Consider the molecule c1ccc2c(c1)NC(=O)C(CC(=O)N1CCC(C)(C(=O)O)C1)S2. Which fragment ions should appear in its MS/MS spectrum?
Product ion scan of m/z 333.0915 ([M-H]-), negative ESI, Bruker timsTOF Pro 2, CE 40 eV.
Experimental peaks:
{"Mz": [160.0230, 150.0021, 134.0071, 128.0720, 124.0228], "intensity": [20, 3, 54, 100, 75], "ion": ["C9H6NS-", "C7H4NOS-", "C7H4NS-", "C6H10NO2-", "C6H6NS-"]}
CCS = 170.8
